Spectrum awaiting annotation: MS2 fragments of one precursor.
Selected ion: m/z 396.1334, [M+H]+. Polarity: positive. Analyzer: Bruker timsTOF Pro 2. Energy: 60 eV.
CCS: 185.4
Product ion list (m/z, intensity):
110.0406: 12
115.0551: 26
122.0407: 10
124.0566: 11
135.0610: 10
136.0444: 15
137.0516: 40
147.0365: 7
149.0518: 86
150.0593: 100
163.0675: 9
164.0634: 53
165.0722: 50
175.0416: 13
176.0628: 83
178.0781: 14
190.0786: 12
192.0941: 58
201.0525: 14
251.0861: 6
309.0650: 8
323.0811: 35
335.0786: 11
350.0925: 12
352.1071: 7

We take [M+H]+, so the intact neutral weighs 396.1334 - 1.0073 = 395.1261 Da.
How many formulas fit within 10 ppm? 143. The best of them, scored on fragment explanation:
C12H17F4N9S -0.6 ppm, 100%
C19H17F4N3O2 +1.1 ppm, 100%
C14H15F2N9O3 -1.2 ppm, 100%
Tied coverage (C19H17F4N3O2 / C12H17F4N9S). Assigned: C19H17F4N3O2 | +1.1 ppm | RDBE 11
Interpretation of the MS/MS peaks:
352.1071 C17H14F4N3O+, loss of C2H4O
350.0925 C17H12F4N3O+, loss of C2H6O
335.0786 C17H11F4N2O+, loss of C2H7NO
201.0525 C10H8F3O+, loss of C9H10FN3O
150.0593 C8H7FN2+, loss of C11H11F3NO2
Which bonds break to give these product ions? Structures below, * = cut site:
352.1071 *C(CN(*)c1nc2ccc(F)cc2n1C)c1cccc(OC(F)(F)F)c1
350.0925 *C(CN(*)c1nc2ccc(F)cc2n1C)c1cccc(OC(F)(F)F)c1
150.0593 *c1nc2ccc(F)cc2n1C
Compound: Cn1c(N2CCOC(c3cccc(OC(F)(F)F)c3)C2)nc2ccc(F)cc21; Formula: C19H17F4N3O2
